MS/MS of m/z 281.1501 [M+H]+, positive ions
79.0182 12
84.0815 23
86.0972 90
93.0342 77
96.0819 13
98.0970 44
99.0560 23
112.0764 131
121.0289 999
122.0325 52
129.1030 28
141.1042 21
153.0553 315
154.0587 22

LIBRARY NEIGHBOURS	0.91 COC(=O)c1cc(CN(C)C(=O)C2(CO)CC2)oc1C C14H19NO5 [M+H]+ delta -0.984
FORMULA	C14H20N2O4
GROUPS	ester, methoxy, urea, furan
SMILES	c1(C)oc(CNC(=O)N(C)CC(=C)C)cc1C(=O)OC
INSTRUMENT	Bruker timsTOF Pro 2
COLLISION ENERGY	40 eV
CCS	230.8
